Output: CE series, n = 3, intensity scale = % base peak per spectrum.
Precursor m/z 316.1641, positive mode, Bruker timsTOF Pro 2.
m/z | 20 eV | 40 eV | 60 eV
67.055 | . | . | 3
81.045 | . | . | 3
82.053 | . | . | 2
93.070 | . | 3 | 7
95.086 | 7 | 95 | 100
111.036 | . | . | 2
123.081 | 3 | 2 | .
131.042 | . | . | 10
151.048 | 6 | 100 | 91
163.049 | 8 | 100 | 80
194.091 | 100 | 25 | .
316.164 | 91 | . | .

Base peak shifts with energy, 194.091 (C7H11F3N3+) first, then 95.086 (C7H11+) at the top of the ramp.
ADDUCT	[M+H]+
FRAGMENTS	194.091 C7H11F3N3+, 163.049 C6H6F3N2+, 151.048 C5H6F3N2+, 95.086 C7H11+
FORMULA	C15H20F3N3O
SMILES	C12CCC(C1)CC2C(=O)N(C)Cc1nccn1CC(F)(F)F
